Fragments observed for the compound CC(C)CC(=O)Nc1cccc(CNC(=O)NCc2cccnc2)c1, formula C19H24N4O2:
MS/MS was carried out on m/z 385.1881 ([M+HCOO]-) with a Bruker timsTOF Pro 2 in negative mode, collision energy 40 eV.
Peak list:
strong (>30%): 205.135 [C12H17N2O-] 231.114 [C13H15N2O2-]
medium (5-30%): 119.061 [C7H7N2-] 121.077 [C7H9N2-] 133.041 [C7H5N2O-] 147.056 [C8H7N2O-] 339.182 [C19H23N4O2-]
weak (<5%): 176.110 [C11H14NO-]
CCS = 195.8
